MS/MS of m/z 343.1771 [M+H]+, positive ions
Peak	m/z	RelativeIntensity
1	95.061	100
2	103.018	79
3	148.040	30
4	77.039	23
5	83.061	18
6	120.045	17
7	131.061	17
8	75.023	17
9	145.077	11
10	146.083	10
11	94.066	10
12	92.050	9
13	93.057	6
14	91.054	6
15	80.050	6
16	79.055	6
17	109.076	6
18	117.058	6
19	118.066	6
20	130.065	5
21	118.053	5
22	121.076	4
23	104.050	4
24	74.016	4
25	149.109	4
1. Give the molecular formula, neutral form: C18H22N4O3
2. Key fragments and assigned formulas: 148.040 C8H6NO2+; 103.018 C7H3O+; 95.061 C5H7N2+
3. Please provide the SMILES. Cn1cc(C(NC(=O)c2ccc(C(N)=O)cc2)C2(CO)CCC2)cn1
4. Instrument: Bruker timsTOF Pro 2
5. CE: 60 eV
6. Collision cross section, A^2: 195.4
